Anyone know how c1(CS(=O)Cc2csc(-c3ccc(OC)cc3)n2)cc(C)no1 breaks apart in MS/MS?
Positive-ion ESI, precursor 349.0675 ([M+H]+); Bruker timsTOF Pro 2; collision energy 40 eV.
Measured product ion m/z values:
205.0559 100 C11H11NOS+
134.0603 21
204.0481 20 C11H10NOS+
190.0323 4 C10H8NOS+
70.9957 3
177.0374 3
Collision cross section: 173.5
